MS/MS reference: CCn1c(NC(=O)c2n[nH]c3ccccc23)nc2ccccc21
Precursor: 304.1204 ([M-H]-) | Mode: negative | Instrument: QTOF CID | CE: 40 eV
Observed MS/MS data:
Mz 117.0457 Int 100 "C7H5N2-", Mz 131.0481 Int 4, Mz 132.0562 Int 54 "C7H6N3-", Mz 160.0868 Int 7 "C9H10N3-"
Ion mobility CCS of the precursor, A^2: 174.6
